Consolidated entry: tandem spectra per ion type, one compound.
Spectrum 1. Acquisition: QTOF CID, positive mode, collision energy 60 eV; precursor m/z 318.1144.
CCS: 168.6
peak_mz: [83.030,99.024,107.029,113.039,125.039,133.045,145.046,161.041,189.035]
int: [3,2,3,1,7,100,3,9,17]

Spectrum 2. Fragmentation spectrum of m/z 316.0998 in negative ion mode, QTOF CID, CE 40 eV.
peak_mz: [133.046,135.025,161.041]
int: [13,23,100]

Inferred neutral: 317.1071 from 318.1144 as [M+H]+, 317.1071 from 316.0998 as [M-H]-
Formula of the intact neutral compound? C17H16FNO4. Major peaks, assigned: from the [M+H]+ precursor, 189.035 C11H6FO2+, 161.041 C10H6FO+, 133.045 C9H6F+, 125.039 C10H5+. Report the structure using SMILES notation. O=C(O)C1CCCN(C(=O)c2occc2-c2ccc(F)cc2)C1.
